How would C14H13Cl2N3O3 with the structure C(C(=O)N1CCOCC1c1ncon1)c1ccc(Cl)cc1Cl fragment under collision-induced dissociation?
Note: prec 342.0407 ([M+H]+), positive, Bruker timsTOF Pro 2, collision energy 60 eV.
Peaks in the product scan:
86.060 56 C4H8NO+
89.039 7 C7H5+
99.000 4
123.000 20 C7H4Cl+
124.008 8 C7H5Cl+
132.962 2
158.977 100 C7H5Cl2+
